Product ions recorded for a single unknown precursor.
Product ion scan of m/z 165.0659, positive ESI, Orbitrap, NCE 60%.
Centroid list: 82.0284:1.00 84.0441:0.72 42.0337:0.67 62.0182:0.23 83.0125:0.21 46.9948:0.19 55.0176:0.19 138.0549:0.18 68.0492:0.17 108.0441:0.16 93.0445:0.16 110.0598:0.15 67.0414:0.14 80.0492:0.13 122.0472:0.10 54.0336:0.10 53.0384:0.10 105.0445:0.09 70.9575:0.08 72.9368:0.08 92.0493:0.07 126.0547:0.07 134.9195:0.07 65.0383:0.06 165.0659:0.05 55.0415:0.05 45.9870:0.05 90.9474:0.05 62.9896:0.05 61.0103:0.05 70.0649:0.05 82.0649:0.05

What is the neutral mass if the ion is [M+H]+? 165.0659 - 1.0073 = 164.0586 Da.
A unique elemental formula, C8H8N2O2, is obtained at 5 ppm (+0.3 ppm; RDBE 6).
Interpretation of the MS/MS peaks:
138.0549 C7H8NO2+, loss of hydrogen cyanide (CHN)
122.0472 C6H6N2O+, loss of C2H3O
110.0598 C6H8NO+, loss of C2HNO
108.0441 C6H6NO+, loss of C2H3NO
105.0445 C6H5N2+, loss of C2H4O2
93.0445 C5H5N2+, loss of C3H4O2
80.0492 C5H6N+, loss of C3H3NO2
Rough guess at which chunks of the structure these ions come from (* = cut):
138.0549 *c1c(OC)ccn(C)c1=O
110.0598 *c1ccn(C)c(=O)c1*
108.0441 *c1ccn(C)c(=O)c1*
Class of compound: Organoheterocyclic compounds > Pyridines and derivatives
Identified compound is Ricinine; C8H8N2O2; COc1ccn(C)c(=O)c1C#N
